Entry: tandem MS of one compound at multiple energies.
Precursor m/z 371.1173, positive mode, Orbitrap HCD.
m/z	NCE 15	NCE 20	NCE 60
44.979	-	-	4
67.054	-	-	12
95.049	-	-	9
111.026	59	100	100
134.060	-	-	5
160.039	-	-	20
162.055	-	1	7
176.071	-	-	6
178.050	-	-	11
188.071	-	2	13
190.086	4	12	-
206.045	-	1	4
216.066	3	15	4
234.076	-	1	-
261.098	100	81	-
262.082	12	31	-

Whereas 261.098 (C12H13N4O3+) is the most intense fragment under gentle conditions, 111.026 (C6H7S+) prevails under harsh ones.
adduct	[M+H]+
fragments	261.098 C12H13N4O3+; 111.026 C6H7S+
formula	C18H18N4O3S
smiles	Cc1c(C(=O)NC(C)c2ccsc2)nnn1-c1ccc2c(c1)OCCO2
